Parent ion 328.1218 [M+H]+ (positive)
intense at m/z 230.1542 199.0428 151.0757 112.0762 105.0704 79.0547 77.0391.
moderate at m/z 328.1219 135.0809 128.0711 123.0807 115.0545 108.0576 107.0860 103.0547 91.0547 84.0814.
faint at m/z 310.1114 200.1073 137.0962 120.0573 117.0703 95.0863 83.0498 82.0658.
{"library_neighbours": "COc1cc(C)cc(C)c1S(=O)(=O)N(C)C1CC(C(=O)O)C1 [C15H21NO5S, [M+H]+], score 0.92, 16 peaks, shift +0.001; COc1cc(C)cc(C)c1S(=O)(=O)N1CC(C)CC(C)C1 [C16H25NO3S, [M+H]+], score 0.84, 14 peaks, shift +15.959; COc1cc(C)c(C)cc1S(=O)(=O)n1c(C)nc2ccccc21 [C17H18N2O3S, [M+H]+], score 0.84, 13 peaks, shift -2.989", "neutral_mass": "327.1140", "formula": "C15H21NO5S", "fragments": "199.0428 C9H11O3S+, 112.0762 C6H10NO+, 105.0704 C8H9+", "smiles": "O(C)c1cc(C)cc(C)c1S(=O)(=O)N1CC(C)C(C(=O)O)C1", "name": "rac-(3R,4R)-1-(2-methoxy-4,6-dimethylbenzenesulfonyl)-4-methylpyrrolidine-3-carboxylic acid", "instrument": "Bruker timsTOF Pro 2", "collision_energy": "20/40/60 eV combined", "ccs": "169.4"}
